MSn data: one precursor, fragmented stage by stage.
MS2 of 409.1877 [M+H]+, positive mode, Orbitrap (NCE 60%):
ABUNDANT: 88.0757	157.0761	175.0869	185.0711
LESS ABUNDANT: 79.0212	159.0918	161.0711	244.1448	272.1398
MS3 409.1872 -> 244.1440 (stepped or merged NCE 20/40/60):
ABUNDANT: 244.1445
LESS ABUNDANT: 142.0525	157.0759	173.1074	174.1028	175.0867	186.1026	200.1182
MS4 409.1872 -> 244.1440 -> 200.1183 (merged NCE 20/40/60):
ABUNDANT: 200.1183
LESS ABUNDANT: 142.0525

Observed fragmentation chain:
C22H25N4O4+ -(C8H7NO3)-> C14H18N3O+ -(C2H4O)-> C12H14N3+
1. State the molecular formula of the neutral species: C22H24N4O4
2. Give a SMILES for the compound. Cc1cc(C(C)Nc2ccccc2C(=O)O)c2nc(N3CCOCC3)cc(=O)n2c1
